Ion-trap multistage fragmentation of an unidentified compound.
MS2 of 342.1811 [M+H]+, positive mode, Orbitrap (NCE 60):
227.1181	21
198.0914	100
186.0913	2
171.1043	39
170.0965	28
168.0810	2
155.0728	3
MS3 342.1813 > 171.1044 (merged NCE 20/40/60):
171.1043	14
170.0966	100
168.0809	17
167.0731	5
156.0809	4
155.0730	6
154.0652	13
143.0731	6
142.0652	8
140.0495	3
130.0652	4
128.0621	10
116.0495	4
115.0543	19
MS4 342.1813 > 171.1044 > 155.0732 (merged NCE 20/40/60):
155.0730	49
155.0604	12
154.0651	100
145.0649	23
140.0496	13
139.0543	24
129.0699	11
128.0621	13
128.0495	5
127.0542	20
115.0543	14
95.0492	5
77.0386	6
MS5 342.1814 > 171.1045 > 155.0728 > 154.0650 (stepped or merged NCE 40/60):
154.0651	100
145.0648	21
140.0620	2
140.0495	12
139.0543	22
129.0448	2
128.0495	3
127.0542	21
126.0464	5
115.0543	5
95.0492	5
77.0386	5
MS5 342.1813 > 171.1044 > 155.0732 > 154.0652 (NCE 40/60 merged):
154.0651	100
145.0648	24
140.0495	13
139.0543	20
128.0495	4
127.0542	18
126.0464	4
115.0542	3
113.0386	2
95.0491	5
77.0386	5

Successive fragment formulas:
C19H24N3O3+ -(C7H11N2O3)-> C12H13N+ -(CH4)-> C11H9N+ -(H)-> C11H8N+
C19H24N3O3+ -(C7H11N2O3)-> C12H13N+ -(CH4)-> C11H9N+ -(H)-> C11H8N+
Formula	C19H23N3O3
Smiles	CCc1nc2ccccc2c(C(=O)NCC(=O)N2CCOCC2)c1C
